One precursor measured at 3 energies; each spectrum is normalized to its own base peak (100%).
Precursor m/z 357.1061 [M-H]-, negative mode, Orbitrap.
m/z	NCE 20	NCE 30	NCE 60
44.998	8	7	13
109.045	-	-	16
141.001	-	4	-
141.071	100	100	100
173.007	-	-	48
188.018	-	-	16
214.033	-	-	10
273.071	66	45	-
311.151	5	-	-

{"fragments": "141.071 C11H9-", "formula": "C22H18N2OS", "smiles": "O=C(Cc1cccc2ccccc12)NCc1cncc(-c2ccsc2)c1"}
